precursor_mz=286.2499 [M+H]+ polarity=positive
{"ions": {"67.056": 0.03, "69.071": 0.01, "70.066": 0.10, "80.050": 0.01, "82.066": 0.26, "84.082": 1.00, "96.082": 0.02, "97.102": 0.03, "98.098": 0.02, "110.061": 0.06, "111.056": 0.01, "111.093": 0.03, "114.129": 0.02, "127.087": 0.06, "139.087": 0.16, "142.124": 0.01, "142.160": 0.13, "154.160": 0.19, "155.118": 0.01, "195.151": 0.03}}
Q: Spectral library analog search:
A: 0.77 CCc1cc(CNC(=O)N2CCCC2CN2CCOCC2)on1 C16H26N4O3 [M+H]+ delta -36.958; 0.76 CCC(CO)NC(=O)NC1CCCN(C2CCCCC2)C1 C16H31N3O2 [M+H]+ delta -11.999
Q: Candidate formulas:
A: C15H31N3O2 (+3.5 ppm)
Q: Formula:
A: C15H31N3O2
Q: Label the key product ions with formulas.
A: 154.160 C10H20N+; 142.160 C9H20N+; 139.087 C7H11N2O+; 84.082 C5H10N+; 82.066 C5H8N+
Q: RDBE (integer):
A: 2
Q: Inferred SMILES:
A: C1CC(NCC(C)(O)C(C)CC)CCN1C(=O)NCC
Q: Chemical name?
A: N-ethyl-4-[(2-hydroxy-2,3-dimethylpentyl)amino]piperidine-1-carboxamide
Q: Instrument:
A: Bruker timsTOF Pro 2
Q: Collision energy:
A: 40 eV
Q: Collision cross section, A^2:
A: 170.5
